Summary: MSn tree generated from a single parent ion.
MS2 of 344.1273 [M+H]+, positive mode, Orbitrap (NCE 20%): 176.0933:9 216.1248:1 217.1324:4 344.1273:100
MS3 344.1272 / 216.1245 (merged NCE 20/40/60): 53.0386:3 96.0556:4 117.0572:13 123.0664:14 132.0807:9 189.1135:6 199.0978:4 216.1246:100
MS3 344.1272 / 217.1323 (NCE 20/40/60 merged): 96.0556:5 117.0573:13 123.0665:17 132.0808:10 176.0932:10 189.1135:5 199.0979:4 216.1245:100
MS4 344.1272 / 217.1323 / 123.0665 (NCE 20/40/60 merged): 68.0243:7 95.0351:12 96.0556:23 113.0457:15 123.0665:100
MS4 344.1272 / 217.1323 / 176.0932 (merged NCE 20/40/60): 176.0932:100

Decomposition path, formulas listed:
C17H19ClN5O+, minus C6H5ClO gives C11H14N5+
C17H19ClN5O+, minus C6H4ClO gives C11H15N5+, minus C3H5 gives C8H10N5+
Formula: C17H18ClN5O
Smiles: CCc1cc(N2CCC(Oc3ccc(Cl)cc3)C2)n2ncnc2n1
